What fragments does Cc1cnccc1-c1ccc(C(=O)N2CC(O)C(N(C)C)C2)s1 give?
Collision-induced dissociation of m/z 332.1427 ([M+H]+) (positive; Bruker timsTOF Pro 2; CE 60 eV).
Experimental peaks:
202.033: 100 <C11H8NOS+>
130.066: 96
173.030: 34 <C10H7NS+>
103.055: 23
117.058: 16
147.027: 10
172.022: 6 <C10H6NS+>
77.039: 5 <C6H5+>
128.050: 5
116.050: 3
141.058: 3
129.057: 3
118.066: 2
102.047: 2
